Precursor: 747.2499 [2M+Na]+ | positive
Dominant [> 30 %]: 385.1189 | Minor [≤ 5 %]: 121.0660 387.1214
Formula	C18H22N2O4S
Precursor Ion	C36H44N4NaO8S2+
Fragments	121.0660 C8H9O+
Groups	methoxy, sulfonamide, benzene ring, pyridine
Smiles	O(CC)c1ccc(S(=O)(=O)N(Cc2ccccc2OC)C2CC2)cn1
Instrument	Bruker timsTOF Pro 2
Collision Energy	60 eV
Ccs	268.1
